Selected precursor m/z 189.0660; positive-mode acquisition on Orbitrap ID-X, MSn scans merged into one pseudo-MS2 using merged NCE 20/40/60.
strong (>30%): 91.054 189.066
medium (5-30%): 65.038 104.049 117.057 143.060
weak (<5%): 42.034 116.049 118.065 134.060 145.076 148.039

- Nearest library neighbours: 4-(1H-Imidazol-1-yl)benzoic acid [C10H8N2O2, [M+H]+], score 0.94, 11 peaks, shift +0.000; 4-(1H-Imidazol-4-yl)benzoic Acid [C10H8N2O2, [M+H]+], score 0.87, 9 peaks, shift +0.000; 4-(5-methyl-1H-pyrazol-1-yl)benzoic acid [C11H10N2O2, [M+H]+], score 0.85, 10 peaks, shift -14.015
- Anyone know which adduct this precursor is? [M+H]+
- Candidate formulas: C10H8N2O2 (+0.8 ppm), C7H12ClF3 (+4.0 ppm), C5H11F3N2S (-4.2 ppm)
- Which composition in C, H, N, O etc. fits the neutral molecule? C10H8N2O2
- Neutral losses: CH2O2 (formic acid (or H2O + CO)) to 143.060
- Functional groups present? carboxylic acid; benzene ring; imidazole
- Library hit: 3-(1H-imidazol-1-yl)benzoic acid
- 2D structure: O=C(O)c1cccc(-n2ccnc2)c1
